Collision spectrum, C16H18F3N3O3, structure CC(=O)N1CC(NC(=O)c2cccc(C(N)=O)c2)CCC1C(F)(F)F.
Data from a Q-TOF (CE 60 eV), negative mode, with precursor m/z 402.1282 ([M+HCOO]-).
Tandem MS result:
MZ	rel. int. (%)	label
68.9957	32	CF3-
120.0450	100	C7H6NO-
133.0405	18	C7H5N2O-
163.0509	47	C8H7N2O2-
189.0668	26	C10H9N2O2-
244.1079	45	C13H14N3O2-
254.0927	28	C14H12N3O2-
314.1134	20	C14H15F3N3O2-
Ion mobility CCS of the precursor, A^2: 187.5
